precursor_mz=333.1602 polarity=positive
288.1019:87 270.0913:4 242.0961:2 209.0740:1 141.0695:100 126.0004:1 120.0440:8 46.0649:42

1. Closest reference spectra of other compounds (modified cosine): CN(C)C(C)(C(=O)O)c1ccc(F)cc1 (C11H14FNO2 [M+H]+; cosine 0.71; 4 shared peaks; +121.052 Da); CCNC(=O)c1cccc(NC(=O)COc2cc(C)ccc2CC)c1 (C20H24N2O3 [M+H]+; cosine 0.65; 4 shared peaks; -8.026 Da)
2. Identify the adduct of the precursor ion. [M+H]+
3. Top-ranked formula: C21H20N2O2
4. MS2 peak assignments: 288.1019 C19H14NO2+, 141.0695 C11H9+, 46.0649 C2H8N+
5. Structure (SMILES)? c1cccc2cccc(CC(=O)Nc3ccccc3C(=O)N(C)C)c12
6. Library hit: N,N-dimethyl-2-[(1-naphthylacetyl)amino]benzamide
7. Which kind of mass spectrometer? Orbitrap ID-X
8. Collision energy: merged NCE 15/20/60
